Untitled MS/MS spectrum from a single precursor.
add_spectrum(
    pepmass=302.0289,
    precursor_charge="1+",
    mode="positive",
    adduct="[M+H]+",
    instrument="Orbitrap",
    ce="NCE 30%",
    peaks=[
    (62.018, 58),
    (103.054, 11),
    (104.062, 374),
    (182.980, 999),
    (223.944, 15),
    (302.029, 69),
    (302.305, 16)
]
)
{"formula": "C14H12BrN3", "smiles": "N#Cc1cccnc1NCCc1ccc(Br)cc1"}
